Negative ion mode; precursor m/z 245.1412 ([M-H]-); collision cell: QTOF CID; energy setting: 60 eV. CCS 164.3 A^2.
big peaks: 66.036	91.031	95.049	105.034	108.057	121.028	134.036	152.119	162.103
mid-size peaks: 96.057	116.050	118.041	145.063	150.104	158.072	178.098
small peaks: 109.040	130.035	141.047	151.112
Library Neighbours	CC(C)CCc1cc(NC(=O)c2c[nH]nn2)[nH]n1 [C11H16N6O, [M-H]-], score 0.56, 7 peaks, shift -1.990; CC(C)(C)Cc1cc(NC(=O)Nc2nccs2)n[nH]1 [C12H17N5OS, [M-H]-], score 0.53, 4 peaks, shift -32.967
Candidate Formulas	C13H18N4O (+1.7 ppm), C13H26S2 (+3.6 ppm), C12H23ClN2O (-5.7 ppm), C8H18F4N4 (+7.0 ppm), C12H22O5 (+7.1 ppm); 7 CHNOPSFCl formulas within 10 ppm
Formula	C13H18N4O
Fragments	162.103 C9H12N3-, 152.119 C8H14N3-, 134.036 C6H4N3O-, 121.028 C5H3N3O-, 108.057 C5H6N3-, 96.057 C4H6N3-, 91.031 C5H3N2-, 66.036 C4H4N-
Groups	amide; pyrazole
Smiles	CC(C)CCc1cc(NC(=O)c2ccc[nH]2)[nH]n1
Name	N-[3-(3-methylbutyl)-1H-pyrazol-5-yl]-1H-pyrrole-2-carboxamide
